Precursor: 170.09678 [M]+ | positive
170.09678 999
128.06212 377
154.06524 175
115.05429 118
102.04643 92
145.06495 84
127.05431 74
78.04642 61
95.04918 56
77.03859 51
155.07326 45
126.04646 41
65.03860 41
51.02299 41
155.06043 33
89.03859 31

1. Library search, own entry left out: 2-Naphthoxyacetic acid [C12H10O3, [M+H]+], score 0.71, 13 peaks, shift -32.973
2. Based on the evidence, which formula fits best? C12H12N+
3. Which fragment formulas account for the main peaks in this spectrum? 155.07326 C11H9N+; 154.06524 C11H8N+; 78.04642 C6H6+; 77.03859 C6H5+
4. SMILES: C[n+]1ccc(-c2ccccc2)cc1
5. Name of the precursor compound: Cyperquat
6. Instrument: Orbitrap ID-X, MSn scans merged into one pseudo-MS2
7. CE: stepped or merged NCE 20/40/60/75
